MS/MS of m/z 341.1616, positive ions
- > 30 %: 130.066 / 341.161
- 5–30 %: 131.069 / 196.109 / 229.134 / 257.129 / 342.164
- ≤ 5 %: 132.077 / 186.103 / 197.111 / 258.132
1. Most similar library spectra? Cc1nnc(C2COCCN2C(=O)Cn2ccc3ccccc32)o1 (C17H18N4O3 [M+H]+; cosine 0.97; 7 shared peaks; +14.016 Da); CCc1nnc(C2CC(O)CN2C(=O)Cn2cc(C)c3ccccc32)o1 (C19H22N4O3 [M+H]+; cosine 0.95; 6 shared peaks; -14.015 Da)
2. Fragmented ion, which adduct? [M+H]+
3. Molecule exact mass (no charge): 340.1535
4. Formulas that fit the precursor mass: C18H20N4O3 (+2.3 ppm), C14H28O7S (-3.7 ppm), C18H28O2S2 (+3.7 ppm); 48 CHNOPSFCl formulas within 10 ppm
5. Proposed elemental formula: C18H20N4O3
6. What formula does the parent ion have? C18H21N4O3+
7. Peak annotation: 257.129 C15H17N2O2+, 196.109 C9H14N3O2+, 130.066 C9H8N+
8. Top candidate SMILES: COC1CC(c2nc(C)no2)N(C(=O)Cn2ccc3ccccc32)C1
9. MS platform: Bruker timsTOF Pro 2
10. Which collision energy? 20 eV
11. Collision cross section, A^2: 179.8
